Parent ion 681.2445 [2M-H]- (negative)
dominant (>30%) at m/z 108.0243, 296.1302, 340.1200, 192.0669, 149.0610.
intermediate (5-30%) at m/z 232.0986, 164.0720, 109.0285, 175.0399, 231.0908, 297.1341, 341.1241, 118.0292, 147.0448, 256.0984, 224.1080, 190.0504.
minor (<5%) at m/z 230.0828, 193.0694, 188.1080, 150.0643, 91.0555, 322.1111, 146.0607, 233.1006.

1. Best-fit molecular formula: C19H19NO5
2. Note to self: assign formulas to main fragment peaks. 340.1200 C19H18NO5-; 296.1302 C18H18NO3-; 192.0669 C10H10NO3-
3. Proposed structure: CC1Oc2ccccc2OC1C(=O)NCCc1cccc(C(=O)O)c1
4. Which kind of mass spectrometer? Bruker timsTOF Pro 2
5. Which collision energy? 60 eV
6. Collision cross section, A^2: 251.2
